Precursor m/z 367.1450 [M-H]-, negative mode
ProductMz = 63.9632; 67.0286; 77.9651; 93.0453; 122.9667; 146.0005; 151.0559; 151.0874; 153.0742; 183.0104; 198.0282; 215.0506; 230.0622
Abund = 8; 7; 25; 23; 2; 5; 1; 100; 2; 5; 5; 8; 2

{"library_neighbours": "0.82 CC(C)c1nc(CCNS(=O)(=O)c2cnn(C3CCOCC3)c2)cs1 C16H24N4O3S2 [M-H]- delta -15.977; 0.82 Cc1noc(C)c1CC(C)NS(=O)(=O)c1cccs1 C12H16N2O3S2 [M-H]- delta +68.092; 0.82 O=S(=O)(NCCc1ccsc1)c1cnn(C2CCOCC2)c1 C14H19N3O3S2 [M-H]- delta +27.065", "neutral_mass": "368.1518", "formula": "C16H24N4O4S", "rdbe": "7", "smiles": "c1(S(=O)(=O)NC2CCC(=O)NC23CCC3)cnn(C2CCOCC2)c1", "instrument": "Bruker timsTOF Pro 2", "collision_energy": "60 eV", "ccs": "195.1"}
